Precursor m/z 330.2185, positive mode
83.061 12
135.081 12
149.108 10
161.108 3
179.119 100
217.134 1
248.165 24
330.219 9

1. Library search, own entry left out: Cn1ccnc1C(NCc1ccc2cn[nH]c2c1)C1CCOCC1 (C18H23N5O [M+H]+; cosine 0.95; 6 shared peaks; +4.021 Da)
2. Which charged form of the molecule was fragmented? [M+H]+
3. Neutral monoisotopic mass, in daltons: 329.2103
4. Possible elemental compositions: C12H27N9S (+0.6 ppm), C16H28FN3O3 (-0.7 ppm), C11H29ClFN7O (+1.9 ppm), C19H27N3O2 (+2.7 ppm); 19 CHNOPSFCl formulas within 10 ppm
5. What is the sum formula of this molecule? C19H27N3O2
6. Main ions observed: 248.165 C15H22NO2+; 179.119 C10H15N2O+; 135.081 C9H11O+
7. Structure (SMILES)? COc1cc(CNC(c2nccn2C)C2CCOCC2)ccc1C
8. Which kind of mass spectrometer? Bruker timsTOF Pro 2
9. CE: 20 eV
10. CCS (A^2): 178.7
